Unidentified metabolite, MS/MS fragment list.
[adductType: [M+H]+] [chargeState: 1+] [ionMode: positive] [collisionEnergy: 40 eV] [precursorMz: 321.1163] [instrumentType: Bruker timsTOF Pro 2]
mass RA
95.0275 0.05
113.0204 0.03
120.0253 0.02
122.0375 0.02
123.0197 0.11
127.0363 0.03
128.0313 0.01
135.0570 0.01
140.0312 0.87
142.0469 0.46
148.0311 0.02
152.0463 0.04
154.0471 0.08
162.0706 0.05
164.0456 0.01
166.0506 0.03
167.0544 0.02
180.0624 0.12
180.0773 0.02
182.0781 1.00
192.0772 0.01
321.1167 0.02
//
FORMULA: C15H14F2N4O2
GROUPS: amide; aniline nitrogen; benzene ring; pyrrolidine; aryl fluoride
SMILES: O=C(NC1CCN(c2ccc(F)cc2F)C1)c1ccc(=O)[nH]n1
